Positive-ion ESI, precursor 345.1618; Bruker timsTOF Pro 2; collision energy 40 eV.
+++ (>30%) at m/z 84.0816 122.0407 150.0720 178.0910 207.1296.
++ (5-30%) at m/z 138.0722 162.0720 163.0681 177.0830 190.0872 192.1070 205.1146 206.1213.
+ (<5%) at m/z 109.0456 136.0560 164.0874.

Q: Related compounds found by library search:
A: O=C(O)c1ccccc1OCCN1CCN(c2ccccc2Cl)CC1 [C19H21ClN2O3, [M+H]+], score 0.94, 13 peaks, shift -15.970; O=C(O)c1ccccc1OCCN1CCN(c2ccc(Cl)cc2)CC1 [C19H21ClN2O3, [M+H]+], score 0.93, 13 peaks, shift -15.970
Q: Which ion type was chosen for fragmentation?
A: [M+H]+
Q: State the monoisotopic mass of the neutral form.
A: 344.1536
Q: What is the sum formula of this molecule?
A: C19H21FN2O3
Q: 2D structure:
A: O=C(O)c1ccccc1OCCN1CCN(c2ccccc2F)CC1
